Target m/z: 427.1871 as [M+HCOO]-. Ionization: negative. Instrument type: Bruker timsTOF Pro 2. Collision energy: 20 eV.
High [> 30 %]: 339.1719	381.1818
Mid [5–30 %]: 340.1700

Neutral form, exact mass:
382.1893
Precursor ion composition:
C23H27N2O6-
What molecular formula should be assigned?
C22H26N2O4
From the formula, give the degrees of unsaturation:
11
Annotated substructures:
amide, methoxy, benzene ring
What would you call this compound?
(2S)-1-acetyl-N-{[3-methoxy-4-(propan-2-yloxy)phenyl]methyl}-2,3-dihydro-1H-indole-2-carboxamide
Write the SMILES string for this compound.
COc1cc(CNC(=O)C2Cc3ccccc3N2C(C)=O)ccc1OC(C)C
